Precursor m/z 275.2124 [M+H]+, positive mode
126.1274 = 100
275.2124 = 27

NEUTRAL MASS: 274.2045
FORMULA: C17H26N2O
FRAGMENTS: 126.1274 C8H16N+
CLASS: Carboxylic acids and derivatives / Amino acids, peptides, and analogues
SMILES: CCCN1CCCCC1C(=O)Nc1c(C)cccc1C
NAME: Ropivacaine
INSTRUMENT: Orbitrap ID-X
COLLISION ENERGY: NCE 20
